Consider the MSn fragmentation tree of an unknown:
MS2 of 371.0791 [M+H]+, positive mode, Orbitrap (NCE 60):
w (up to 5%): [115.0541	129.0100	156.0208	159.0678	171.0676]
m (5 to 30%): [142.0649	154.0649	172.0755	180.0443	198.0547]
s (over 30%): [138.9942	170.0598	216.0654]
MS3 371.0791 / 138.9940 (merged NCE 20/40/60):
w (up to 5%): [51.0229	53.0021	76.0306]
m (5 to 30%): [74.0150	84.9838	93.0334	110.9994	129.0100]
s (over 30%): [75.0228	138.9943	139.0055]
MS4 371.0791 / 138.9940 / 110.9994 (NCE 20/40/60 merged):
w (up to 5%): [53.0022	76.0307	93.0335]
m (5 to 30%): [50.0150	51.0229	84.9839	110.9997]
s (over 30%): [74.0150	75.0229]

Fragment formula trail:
C19H16ClN2O4+, minus C12H12N2O3 gives C7H4ClO+, minus CO gives C6H4Cl+
What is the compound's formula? C19H15ClN2O4
Structure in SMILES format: c1(C(=O)NC(Cc2cc(=O)[nH]c3ccccc23)C(=O)O)ccccc1Cl
